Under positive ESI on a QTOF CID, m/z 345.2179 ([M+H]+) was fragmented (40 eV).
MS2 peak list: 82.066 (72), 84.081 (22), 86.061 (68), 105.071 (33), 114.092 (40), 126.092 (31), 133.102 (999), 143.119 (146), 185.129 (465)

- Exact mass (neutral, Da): 344.2100
- Report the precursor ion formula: C20H29N2O3+
- Top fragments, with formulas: 185.129 C9H17N2O2+; 143.119 C7H15N2O+; 133.102 C10H13+; 126.092 C7H12NO+; 114.092 C6H12NO+; 105.071 C8H9+; 86.061 C4H8NO+; 82.066 C5H8N+
- State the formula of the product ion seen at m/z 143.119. C7H15N2O+
- Mass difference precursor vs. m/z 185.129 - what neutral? C11H12O
- Which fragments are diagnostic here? 84.081 = tetrahydropyridinium (piperidine type)
- So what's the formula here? C20H28N2O3
- What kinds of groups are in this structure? amide, benzene ring, piperidine, morpholine
- Proposed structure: CC(=O)N1CCOC2CCN(C(=O)Cc3c(C)cc(C)cc3C)CC21
